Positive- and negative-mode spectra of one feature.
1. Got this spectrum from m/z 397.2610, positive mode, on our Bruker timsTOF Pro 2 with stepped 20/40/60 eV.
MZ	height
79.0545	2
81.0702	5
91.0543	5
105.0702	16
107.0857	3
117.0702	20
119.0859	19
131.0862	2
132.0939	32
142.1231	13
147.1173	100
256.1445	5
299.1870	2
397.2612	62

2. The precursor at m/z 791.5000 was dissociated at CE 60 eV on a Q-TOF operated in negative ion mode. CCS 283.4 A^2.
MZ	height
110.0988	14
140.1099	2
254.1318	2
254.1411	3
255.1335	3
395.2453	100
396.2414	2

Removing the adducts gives 396.2537 from 397.2610 as [M+H]+, 396.2536 from 791.5000 as [2M-H]-.
formula	C23H32N4O2
fragments	from the [2M-H]- precursor, 395.2453 C23H31N4O2-, 110.0988 C7H12N-
smiles	CC(C)(C)c1ccc(Cn2nccc2NC(=O)N2CCOCC3(CCC3)C2)cc1
